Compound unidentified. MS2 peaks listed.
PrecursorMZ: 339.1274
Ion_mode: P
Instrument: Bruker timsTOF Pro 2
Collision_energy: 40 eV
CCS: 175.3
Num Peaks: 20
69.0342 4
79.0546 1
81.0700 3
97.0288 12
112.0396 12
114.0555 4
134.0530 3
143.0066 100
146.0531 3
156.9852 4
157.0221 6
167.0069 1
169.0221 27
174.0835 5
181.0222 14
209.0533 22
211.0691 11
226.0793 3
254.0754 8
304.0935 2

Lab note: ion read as [M+H]+, so M = 339.1274 - 1.0073 = 338.1201 Da.
Accurate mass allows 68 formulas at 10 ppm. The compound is C17H20ClFN2O2 (+1.2 ppm, 8 rings plus double bonds).
Subformula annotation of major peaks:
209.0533 C12H11ClF+, loss of C5H10N2O2
181.0222 C10H7ClF+, loss of C7H14N2O2
169.0221 C9H7ClF+, loss of C8H14N2O2
143.0066 C7H5ClF+, loss of C10H16N2O2
97.0288 C5H5O2+, loss of C12H16ClFN2
Formula C17H20ClFN2O2 - structure NC(=O)C1(C(=O)NCC2(c3cccc(Cl)c3F)CCCC2)CC1.
